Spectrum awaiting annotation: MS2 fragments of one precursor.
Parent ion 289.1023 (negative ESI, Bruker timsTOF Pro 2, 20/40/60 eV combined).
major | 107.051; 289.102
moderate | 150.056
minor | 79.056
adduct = [M-H]-
formula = C15H18N2O2S
rdbe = 8
groups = amide; phenol; benzene ring; thiazole
smiles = Cc1cnc(C(C)(C)NC(=O)Cc2cccc(O)c2)s1
name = 2-(3-hydroxyphenyl)-N-[2-(5-methyl-1,3-thiazol-2-yl)propan-2-yl]acetamide
